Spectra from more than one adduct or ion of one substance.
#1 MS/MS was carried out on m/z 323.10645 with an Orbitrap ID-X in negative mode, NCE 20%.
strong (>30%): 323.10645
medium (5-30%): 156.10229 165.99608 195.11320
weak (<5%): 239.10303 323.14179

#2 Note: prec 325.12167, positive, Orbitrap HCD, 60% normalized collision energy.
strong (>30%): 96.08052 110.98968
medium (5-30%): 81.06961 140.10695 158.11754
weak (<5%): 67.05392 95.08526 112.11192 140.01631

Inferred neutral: 324.1137 from 323.10645 as [M-H]-; 324.1144 from 325.12167 as [M+H]+
Q: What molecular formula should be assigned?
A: C15H20N2O4S
Q: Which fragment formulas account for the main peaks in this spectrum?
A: from the [M+H]+ precursor, 158.11754 C8H16NO2+, 140.10695 C8H14NO+, 110.98968 C5H3OS+, 96.08052 C6H10N+, 81.06961 C6H9+
Q: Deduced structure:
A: O=C(O)CCC1CCCN(C(=O)CNC(=O)c2cccs2)C1
